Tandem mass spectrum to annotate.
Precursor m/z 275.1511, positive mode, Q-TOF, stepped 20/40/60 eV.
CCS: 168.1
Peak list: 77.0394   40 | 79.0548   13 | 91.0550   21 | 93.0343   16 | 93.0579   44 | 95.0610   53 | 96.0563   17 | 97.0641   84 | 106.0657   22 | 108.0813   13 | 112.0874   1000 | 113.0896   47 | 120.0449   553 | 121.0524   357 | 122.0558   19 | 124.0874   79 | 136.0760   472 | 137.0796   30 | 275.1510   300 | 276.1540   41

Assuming [M+H]+, what neutral mass results? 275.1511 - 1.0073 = 274.1438 Da.
Mass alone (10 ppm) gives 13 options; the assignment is C14H18N4O2, error +3.1 ppm, RDBE 8.
Formulas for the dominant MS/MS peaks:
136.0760 C8H10NO+, loss of C6H9N3O
124.0874 C6H10N3+, loss of C8H9NO2
121.0524 C5H5N4+, loss of C9H14O2
120.0449 C7H6NO+, loss of C7H13N3O
112.0874 C5H10N3+, loss of C9H9NO2
95.0610 C5H7N2+, loss of C9H12N2O2
93.0579 C6H7N+, loss of C8H12N3O2
Fragment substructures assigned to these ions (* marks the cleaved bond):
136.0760 *CNc1ccccc1OC
120.0449 *Nc1ccccc1OC
112.0874 *Nc1cc(C)nn1C
95.0610 *c1cc(C)nn1C
Pretty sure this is COc1ccccc1NCC(=O)Nc1cc(C)nn1C - formula checks out as C14H18N4O2.
